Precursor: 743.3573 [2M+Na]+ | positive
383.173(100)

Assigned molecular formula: C23H24N2O2
Assigned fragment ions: 383.173 C23H24N2NaO2+
Instrument: Bruker timsTOF Pro 2
CE: 60 eV
Collision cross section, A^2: 273.9
